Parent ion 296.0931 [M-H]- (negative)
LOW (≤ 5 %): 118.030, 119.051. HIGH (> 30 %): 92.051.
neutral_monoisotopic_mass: 297.1001
Give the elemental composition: C17H15NO4
Top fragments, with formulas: 92.051 C6H6N-
Which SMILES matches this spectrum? O=C(Cc1ccc2c(c1)CCO2)Nc1ccc(C(=O)O)cc1
Instrument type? Bruker timsTOF Pro 2
Which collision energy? 60 eV
Collision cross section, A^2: 166.8
